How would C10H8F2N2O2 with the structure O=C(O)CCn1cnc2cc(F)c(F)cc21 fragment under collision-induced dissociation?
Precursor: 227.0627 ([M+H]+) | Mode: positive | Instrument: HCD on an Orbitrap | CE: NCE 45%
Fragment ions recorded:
strong (>30%): 155.042 167.042
medium (5-30%): 45.034 73.028 181.057 227.063
weak (<5%): 55.018 128.031
